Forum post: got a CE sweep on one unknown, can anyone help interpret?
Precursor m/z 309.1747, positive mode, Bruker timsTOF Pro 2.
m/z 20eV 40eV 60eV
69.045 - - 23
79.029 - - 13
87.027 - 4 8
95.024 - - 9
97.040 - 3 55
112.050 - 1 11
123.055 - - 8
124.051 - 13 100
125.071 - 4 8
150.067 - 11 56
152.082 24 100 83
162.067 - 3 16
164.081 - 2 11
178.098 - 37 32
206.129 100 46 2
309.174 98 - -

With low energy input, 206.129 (C11H16N3O+) is the prominent product ion; with high energy input, 124.051 (C5H6N3O+) is.
Question: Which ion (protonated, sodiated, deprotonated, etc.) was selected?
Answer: [M+H]+
Question: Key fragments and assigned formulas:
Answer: 206.129 C11H16N3O+; 178.098 C9H12N3O+; 164.081 C8H10N3O+; 162.067 C8H8N3O+; 152.082 C7H10N3O+; 150.067 C7H8N3O+; 124.051 C5H6N3O+; 97.040 C4H5N2O+
Question: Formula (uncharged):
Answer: C15H24N4OS
Question: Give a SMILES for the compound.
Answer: CCn1ccnc(N2CCC(NC3CCSC3)CC2)c1=O
Question: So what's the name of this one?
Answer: 1-ethyl-3-{4-[(thiolan-3-yl)amino]piperidin-1-yl}-1,2-dihydropyrazin-2-one
